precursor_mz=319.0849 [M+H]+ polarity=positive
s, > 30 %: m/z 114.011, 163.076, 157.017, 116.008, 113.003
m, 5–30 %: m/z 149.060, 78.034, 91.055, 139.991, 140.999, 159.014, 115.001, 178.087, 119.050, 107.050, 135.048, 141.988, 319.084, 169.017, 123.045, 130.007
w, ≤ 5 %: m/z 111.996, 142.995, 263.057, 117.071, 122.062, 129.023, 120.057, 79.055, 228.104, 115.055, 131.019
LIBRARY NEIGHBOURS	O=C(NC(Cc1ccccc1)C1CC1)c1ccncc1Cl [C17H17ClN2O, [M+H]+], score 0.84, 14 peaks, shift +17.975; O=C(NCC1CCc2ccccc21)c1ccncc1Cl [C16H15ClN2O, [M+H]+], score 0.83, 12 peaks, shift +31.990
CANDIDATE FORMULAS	C10H18F3N2O2PS (-0.8 ppm), C16H15ClN2O3 (+1.6 ppm), C22H10N2O (-5.3 ppm); 75 CHNOPSFCl formulas within 10 ppm
FORMULA	C16H15ClN2O3
FRAGMENTS	178.087 C10H12NO2+; 163.076 C10H11O2+; 157.017 C6H6ClN2O+; 149.060 C9H9O2+; 139.991 C6H3ClNO+; 114.011 C5H5ClN+; 91.055 C7H7+; 78.034 C5H4N+
RDBE	10
SMILES	O=C(NCCc1ccc2c(c1)OCCO2)c1ccncc1Cl
INSTRUMENT	Bruker timsTOF Pro 2
COLLISION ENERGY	40 eV
CCS	176.1
